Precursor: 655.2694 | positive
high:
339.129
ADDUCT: [2M+Na]+
FORMULA: C15H19F3N2O2
INSTRUMENT: Bruker timsTOF Pro 2
COLLISION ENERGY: 20 eV
CCS: 239.0
